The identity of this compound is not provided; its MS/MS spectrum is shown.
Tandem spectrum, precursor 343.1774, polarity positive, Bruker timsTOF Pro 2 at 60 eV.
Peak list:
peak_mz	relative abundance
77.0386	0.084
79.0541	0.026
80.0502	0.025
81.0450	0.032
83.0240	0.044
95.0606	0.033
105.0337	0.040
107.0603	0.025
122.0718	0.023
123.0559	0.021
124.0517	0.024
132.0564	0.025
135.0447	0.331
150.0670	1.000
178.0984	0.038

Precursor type [M+H]+; M(neutral) = 343.1774 - 1.0073 = 342.1701 Da.
47 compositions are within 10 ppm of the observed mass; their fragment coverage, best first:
C15H23FN4O4 -0.6 ppm, 100%
C11H22N10OS +0.7 ppm, 100%
C16H27N2O4P -2.1 ppm, 100%
C17H27ClN2O3 -2.6 ppm, 100%
C18H22N4O3 +2.7 ppm, 100%
Fragment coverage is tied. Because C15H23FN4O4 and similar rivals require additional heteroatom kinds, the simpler C18H22N4O3 is chosen (+2.7 ppm; RDBE 10).
Diagnostic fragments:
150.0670 C7H8N3O+, loss of C11H15NO2
135.0447 C8H7O2+, loss of C10H16N4O; methylenedioxybenzyl or methoxybenzoyl
105.0337 C7H5O+, loss of C11H18N4O2
83.0240 C3H3N2O+, loss of C15H20N2O2
77.0386 C6H5+, loss of C12H18N4O3; phenyl
Answer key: 3-[(1,3-dioxaindan-5-yl)methyl]-1-(3-cyclobutyl-1-methyl-1H-pyrazol-5-yl)-3-methylurea (C18H22N4O3); SMILES CN(Cc1ccc2c(c1)OCO2)C(=O)Nc1cc(C2CCC2)nn1C
